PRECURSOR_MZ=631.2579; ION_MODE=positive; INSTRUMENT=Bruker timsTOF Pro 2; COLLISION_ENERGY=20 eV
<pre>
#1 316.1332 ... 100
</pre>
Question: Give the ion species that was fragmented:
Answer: [2M+H]+
Question: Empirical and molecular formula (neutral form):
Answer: C13H21N3O4S
Question: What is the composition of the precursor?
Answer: C26H43N6O8S2+
